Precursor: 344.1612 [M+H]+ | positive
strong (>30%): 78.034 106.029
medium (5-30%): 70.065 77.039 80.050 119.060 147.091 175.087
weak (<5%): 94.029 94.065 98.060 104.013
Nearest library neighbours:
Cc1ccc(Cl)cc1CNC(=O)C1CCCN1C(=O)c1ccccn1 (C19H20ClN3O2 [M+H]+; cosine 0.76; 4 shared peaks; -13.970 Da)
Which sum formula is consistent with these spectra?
C18H21N3O4
Fragment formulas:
175.087 C10H11N2O+; 147.091 C9H11N2+; 119.060 C7H7N2+; 106.029 C6H4NO+; 80.050 C5H6N+; 78.034 C5H4N+; 77.039 C6H5+; 70.065 C4H8N+
Canonical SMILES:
O=C(O)C1C2CCN(C(=O)c3cccc(C(=O)N4CCCC4)n3)CC21
Putative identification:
rac-(1R,6S,7S)-3-[6-(pyrrolidine-1-carbonyl)pyridine-2-carbonyl]-3-azabicyclo[4.1.0]heptane-7-carboxylic acid
Which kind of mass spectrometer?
Bruker timsTOF Pro 2
Collision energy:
60 eV
CCS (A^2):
180.9
